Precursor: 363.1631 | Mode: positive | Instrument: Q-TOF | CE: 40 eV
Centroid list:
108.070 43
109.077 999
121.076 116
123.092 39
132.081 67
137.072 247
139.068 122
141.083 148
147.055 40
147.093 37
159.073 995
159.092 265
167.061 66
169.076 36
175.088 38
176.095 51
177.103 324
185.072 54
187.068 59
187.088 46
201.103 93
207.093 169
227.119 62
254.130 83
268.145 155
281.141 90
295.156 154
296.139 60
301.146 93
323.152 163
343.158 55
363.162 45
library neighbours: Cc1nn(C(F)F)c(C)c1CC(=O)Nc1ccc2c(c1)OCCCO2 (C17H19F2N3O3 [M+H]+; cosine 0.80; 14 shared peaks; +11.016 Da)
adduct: [M+H]+
candidate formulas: C18H20F2N4O2 (+1.1 ppm), C14H28F2O6S (-4.5 ppm), C19H29Cl2FO (-5.9 ppm), C16H19F5N4 (+7.8 ppm); 78 CHNOPSFCl formulas within 10 ppm
formula: C18H20F2N4O2
fragments: 323.152 C18H19N4O2+; 301.146 C16H18FN4O+; 295.156 C17H19N4O+; 201.103 C12H13N2O+; 159.092 C10H11N2+; 159.073 C7H9F2N2+; 141.083 C7H10FN2+; 121.076 C7H9N2+
smiles: c12ccc(NC(=O)Cc3c(C)nn(C(F)F)c3C)cc1CCCC(=O)N2
